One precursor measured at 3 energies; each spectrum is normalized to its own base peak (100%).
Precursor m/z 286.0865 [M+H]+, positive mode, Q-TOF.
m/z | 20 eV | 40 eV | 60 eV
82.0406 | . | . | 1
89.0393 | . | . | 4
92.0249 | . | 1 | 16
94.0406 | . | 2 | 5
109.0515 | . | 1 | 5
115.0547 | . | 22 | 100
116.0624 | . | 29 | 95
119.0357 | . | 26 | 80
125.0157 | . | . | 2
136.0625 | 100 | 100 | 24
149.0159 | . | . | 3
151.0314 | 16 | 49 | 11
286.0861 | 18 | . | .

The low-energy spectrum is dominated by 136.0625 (C5H6N5+), the high-energy spectrum by 115.0547 (C9H7+).
1. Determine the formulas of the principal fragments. 151.0314 C9H8Cl+; 136.0625 C5H6N5+; 119.0357 C5H3N4+; 116.0624 C9H8+; 115.0547 C9H7+
2. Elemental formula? C14H12ClN5
3. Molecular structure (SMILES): Clc1cccc2c1CCC2Nc1ncnc2nc[nH]c12
